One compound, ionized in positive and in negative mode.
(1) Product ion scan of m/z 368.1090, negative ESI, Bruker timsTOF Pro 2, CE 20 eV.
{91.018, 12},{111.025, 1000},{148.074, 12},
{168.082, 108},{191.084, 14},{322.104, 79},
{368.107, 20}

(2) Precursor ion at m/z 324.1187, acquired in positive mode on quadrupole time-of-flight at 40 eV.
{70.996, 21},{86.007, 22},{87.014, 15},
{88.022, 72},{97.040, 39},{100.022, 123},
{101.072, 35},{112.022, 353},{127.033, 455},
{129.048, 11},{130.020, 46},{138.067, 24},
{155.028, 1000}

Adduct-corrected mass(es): 323.1108 from 368.1090 as [M+HCOO]-, 323.1114 from 324.1187 as [M+H]+.
Q: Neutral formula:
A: C15H18FN3O2S
Q: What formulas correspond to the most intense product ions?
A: from the [M+HCOO]- precursor, 322.104 C15H17FN3O2S-, 111.025 C6H4FO-
Q: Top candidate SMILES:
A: Cc1ncc(CNC(=O)NCC(C)Oc2ccccc2F)s1
